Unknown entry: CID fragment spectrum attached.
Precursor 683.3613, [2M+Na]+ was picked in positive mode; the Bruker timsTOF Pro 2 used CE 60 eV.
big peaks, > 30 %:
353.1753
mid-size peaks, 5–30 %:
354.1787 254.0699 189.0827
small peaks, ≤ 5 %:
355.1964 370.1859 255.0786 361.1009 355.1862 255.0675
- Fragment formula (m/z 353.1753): C18H23FN4NaO+
- Formula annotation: C18H23FN4O
- Which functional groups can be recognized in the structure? urea, benzene ring, piperidine, pyrazole, aryl fluoride
- Connectivity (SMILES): CC1CCCN(C(=O)NC(c2ccc(F)cc2)c2ccn(C)n2)C1
